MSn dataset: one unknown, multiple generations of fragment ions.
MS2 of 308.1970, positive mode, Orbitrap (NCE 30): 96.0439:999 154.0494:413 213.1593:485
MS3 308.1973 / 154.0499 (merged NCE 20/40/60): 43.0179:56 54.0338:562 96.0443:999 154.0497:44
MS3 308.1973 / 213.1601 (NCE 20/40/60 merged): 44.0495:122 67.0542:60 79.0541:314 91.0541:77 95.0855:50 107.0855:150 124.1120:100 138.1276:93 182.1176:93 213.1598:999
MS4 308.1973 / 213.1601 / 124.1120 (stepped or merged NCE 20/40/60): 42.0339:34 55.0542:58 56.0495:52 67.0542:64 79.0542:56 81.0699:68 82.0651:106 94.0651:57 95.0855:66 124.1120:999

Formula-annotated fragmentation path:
C16H26N3O3+, minus C9H18N2 gives C7H8NO3+
C16H26N3O3+, minus C5H5NO gives C11H21N2O2+, minus C3H7NO2 gives C8H14N+
Question: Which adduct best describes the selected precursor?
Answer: [M+H]+
Question: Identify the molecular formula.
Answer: C16H25N3O3
Question: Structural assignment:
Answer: Cc1cnc(COCC(=O)N2CCC3(CCCN3C)CC2)o1
